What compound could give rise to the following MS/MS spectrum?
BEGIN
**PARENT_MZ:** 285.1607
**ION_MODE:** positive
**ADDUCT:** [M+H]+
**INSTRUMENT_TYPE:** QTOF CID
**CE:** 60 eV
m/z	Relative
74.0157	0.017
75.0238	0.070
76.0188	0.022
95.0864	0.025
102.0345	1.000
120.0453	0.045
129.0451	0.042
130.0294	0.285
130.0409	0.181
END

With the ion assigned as [M+H]+, the free molecule has mass 285.1607 - 1.0073 = 284.1534.
Against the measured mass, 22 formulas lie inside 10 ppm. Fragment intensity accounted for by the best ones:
C10H20N8S +0.9 ppm, 67%
C17H20N2O2 +3.3 ppm, 100%
C10H17FN8O +8.8 ppm, 70%
C12H18F2N6 -9.4 ppm, 67%
Top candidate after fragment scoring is C17H20N2O2 at +3.3 ppm with RDBE 9.
Which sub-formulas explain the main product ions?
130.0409 C9H6O+, loss of C8H15N2O
130.0294 C8H4NO+, loss of C9H17NO
129.0451 C8H5N2+, loss of C9H16O2
120.0453 C7H6NO+, loss of C10H15NO
102.0345 C7H4N+, loss of C10H17NO2
75.0238 C6H3+, loss of C11H18N2O2
Bond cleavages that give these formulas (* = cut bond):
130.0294 *C(=O)c1cccc(C#N)c1
102.0345 *c1cccc(C#N)c1
75.0238 *c1cccc(*)c1
Formula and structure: C17H20N2O2; N#Cc1cccc(C(=O)N2CCOCC23CCCCC3)c1
